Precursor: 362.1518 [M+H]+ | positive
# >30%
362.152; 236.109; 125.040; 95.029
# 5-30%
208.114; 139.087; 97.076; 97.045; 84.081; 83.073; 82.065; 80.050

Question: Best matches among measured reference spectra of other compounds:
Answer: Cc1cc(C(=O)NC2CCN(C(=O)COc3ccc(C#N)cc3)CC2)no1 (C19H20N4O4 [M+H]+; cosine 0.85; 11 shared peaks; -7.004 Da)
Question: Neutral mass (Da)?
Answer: 361.1438
Question: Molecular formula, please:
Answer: C18H20FN3O4
Question: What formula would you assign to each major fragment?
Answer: 236.109 C13H15FNO2+; 125.040 C7H6FO+; 97.076 C5H9N2+; 95.029 C6H4F+; 82.065 C5H8N+
Question: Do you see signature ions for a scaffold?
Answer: 84.081 = tetrahydropyridinium (piperidine type)
Question: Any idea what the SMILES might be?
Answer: Cc1cc(C(=O)NC2CCN(C(=O)COc3ccc(F)cc3)CC2)no1
Question: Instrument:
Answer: Bruker timsTOF Pro 2
Question: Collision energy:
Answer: 20/40/60 eV combined
Question: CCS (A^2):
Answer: 188.6
